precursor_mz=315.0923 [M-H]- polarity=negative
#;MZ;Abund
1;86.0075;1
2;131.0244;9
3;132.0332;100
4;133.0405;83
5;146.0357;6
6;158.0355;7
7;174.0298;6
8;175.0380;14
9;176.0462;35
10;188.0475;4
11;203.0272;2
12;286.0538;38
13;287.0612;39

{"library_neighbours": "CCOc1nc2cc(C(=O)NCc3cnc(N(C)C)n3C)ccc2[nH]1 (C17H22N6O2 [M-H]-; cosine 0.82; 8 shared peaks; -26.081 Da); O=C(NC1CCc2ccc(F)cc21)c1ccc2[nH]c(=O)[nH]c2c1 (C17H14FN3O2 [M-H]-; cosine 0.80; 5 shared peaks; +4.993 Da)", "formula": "C15H16N4O2S", "neutral_losses": "C2H4 (ethylene) to 287.0612", "smiles": "CCOc1nc2cc(C(=O)NCc3cnc(C)s3)ccc2[nH]1", "instrument": "Bruker timsTOF Pro 2", "collision_energy": "40 eV", "ccs": "184.2"}
